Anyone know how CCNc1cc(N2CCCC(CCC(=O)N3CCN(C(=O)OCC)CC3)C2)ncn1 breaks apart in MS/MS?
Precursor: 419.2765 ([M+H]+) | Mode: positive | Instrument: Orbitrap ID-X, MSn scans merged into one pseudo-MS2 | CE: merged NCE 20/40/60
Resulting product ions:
419.276 (63) [C21H35N6O3+] 261.171 (43) [C14H21N4O+] 217.145 (100) [C12H17N4+] 173.107 (10) [C11H13N2+] 145.076 (8) [C9H9N2+]
96.081 (6) [C6H10N+] 95.060 (20) [C5H7N2+] 67.029 (29)
